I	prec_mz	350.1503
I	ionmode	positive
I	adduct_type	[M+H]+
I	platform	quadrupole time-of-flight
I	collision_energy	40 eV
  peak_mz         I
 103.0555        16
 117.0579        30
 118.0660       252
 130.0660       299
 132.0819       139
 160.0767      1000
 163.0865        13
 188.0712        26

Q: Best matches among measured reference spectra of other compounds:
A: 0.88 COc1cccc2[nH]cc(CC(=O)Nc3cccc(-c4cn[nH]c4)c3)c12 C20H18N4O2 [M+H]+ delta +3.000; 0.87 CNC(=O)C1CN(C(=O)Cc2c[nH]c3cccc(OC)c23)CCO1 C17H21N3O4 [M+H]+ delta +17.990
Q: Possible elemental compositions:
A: C20H19N3O3 (+1.1 ppm), C12H23N5O5S (+3.0 ppm), C12H23F4N3O2S (-4.8 ppm), C15H25FNO5P (-6.9 ppm), C12H26ClF2N3O2S (+8.0 ppm); 65 CHNOPSFCl formulas within 10 ppm
Q: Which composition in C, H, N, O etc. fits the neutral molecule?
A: C20H19N3O3
Q: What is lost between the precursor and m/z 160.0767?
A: C10H10N2O2
Q: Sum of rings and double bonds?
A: 13
Q: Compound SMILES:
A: COc1cccc2[nH]cc(CC(=O)N3c4ccccc4CC3C(N)=O)c12
Q: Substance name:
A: (2S)-1-[2-(4-methoxy-1H-indol-3-yl)acetyl]-2,3-dihydro-1H-indole-2-carboxamide
